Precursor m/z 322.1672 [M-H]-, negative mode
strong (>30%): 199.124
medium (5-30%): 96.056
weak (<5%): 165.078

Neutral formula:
C18H21N5O
Major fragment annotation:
199.124 C13H15N2-; 165.078 C7H9N4O-; 96.056 C4H6N3-
Give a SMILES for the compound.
CC1=Nc2ccccc2C12CCN(C(=O)Nc1cnn(C)c1)CC2
Instrument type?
Orbitrap ID-X
CE:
30% (normalized)
